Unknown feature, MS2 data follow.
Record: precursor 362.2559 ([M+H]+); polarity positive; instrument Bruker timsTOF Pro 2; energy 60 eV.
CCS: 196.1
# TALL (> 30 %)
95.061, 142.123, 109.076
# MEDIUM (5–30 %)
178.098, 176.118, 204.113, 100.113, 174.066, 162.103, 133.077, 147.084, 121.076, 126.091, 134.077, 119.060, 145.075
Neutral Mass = 361.2478
Formula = C19H31N5O2
Rdbe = 7
Smiles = c1c(C2NC(=O)CCC2NC(C)CC(=O)N2CCCCCC2)cnn1C
